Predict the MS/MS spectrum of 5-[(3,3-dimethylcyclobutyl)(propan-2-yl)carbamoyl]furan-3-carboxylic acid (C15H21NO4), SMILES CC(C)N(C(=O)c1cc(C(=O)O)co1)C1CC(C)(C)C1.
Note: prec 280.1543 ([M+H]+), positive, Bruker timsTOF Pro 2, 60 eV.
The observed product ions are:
139.003 100% | 92.998 97% | 120.992 34% | 95.013 23% | 111.008 11% | 83.013 4% | 156.031 3% | 92.014 3% | 67.018 3% | 71.014 3% | 69.035 3% | 65.004 2%.
